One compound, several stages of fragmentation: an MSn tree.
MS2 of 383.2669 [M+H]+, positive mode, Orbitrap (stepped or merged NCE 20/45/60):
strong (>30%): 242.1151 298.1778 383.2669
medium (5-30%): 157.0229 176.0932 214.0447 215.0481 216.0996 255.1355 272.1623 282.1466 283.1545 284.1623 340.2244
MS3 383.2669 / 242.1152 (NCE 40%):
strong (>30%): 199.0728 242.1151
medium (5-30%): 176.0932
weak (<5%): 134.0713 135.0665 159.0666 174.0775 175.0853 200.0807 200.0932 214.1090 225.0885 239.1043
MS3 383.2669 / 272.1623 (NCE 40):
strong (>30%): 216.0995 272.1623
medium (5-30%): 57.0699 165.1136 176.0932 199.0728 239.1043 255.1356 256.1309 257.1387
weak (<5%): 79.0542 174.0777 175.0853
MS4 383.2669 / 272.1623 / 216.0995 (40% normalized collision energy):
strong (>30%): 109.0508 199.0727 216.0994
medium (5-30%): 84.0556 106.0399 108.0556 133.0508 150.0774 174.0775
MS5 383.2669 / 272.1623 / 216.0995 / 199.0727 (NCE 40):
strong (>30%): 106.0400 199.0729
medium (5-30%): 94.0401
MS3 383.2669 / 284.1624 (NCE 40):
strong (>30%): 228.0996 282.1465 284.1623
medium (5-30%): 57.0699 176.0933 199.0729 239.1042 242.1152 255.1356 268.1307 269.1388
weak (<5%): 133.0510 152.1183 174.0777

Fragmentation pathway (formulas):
C20H31N8+, minus C9H19N gives C11H12N7+
C20H31N8+, minus C7H13N gives C13H18N7+, minus C4H8 gives C9H10N7+, minus H3N gives C9H7N6+
C20H31N8+, minus C6H13N gives C14H18N7+
Formula	C20H30N8
Smiles	CC(C)C1CN(c2nc(Nc3cc(C(C)(C)C)[nH]n3)c3cc[nH]c3n2)CCN1
Name	spastazoline
